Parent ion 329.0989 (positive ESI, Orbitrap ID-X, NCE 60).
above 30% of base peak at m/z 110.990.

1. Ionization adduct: [M+H]+
2. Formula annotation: C14H20N2O3S2
3. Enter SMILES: C1CC1S(=O)(=O)N1CCC(CNC(=O)c2ccsc2)CC1
